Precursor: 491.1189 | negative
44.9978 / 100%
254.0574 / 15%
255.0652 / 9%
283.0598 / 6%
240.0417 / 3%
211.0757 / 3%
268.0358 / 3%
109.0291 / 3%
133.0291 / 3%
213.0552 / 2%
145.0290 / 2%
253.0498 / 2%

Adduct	[M+HCOO]-
Neutral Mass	446.1213
Candidate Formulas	C22H22O10 (-1.3 ppm), C18H27ClN4O3S2 (-1.4 ppm), C17H24FN4O5PS (+4.0 ppm), C14H25F6N2O3PS (-4.6 ppm), C29H19ClN2O (+4.7 ppm); 156 CHNOPSFCl formulas within 5 ppm
Formula	C22H22O10
Fragments	283.0598 C16H11O5-, 268.0358 C15H8O5-, 255.0652 C15H11O4-, 254.0574 C15H10O4-, 240.0417 C14H8O4-, 211.0757 C14H11O2-, 44.9978 CHO2-
Np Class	Shikimates and Phenylpropanoids; Isoflavonoids
Smiles	OCC1OC(Oc2ccc3c(c2)OCC2c4cc5c(cc4OC32)OCO5)C(O)C(O)C1O
Name	Trifolirhizin
Instrument	Orbitrap ID-X
Collision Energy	NCE 60%
